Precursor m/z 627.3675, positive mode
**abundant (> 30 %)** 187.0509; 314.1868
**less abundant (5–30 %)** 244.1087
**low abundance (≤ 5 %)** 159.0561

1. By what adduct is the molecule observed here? [2M+H]+
2. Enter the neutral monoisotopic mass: 313.1790
3. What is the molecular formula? C18H23N3O2
4. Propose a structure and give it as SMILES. Cc1noc(-c2ccc(C(=O)N(C3CC3)C(C)C(C)C)cc2)n1
5. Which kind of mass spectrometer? Bruker timsTOF Pro 2
6. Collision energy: 20/40/60 eV combined
7. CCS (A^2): 255.3
